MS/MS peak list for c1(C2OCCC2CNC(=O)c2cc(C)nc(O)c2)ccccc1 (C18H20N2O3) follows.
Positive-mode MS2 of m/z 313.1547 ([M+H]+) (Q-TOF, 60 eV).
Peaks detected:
{136.040 25 "C7H6NO2+" / 128.062 41 "C10H8+" / 115.055 12 "C9H7+" / 109.052 51 "C6H7NO+" / 108.045 100 "C6H6NO+" / 91.054 23 "C7H7+" / 80.050 34 "C5H6N+" / 67.018 19 "C4H3O+"}
